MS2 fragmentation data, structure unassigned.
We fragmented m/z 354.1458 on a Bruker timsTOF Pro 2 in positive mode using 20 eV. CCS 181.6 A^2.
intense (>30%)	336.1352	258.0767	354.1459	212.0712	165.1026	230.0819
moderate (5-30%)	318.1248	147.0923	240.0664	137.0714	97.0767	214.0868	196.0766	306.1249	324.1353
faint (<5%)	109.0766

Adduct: [M+H]+
Formula: C19H19N3O4
Smiles: Cc1nn(C)cc1C1OCCC1NC(=O)c1coc(=O)c2ccccc12
Name: N-[(2R,3S)-2-(1,3-dimethyl-1H-pyrazol-4-yl)oxolan-3-yl]-1-oxo-1H-isochromene-4-carboxamide
